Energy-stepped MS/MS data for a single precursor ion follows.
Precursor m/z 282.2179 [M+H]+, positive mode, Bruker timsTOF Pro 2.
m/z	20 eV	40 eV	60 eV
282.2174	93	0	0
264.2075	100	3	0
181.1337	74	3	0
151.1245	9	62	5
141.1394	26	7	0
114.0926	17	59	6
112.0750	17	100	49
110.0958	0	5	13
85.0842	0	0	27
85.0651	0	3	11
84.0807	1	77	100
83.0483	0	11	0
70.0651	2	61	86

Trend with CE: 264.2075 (C15H26N3O+) dominant early, 84.0807 (C5H10N+) dominant late.
{"fragments": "264.2075 C15H26N3O+, 181.1337 C10H17N2O+, 151.1245 C9H15N2+, 141.1394 C8H17N2+, 114.0926 C6H12NO+, 112.0750 C6H10NO+, 110.0958 C7H12N+, 85.0651 C5H9O+", "formula": "C15H27N3O2", "smiles": "O=C(CNCC1CCCO1)N(CC1CCCN1)C1CC1"}
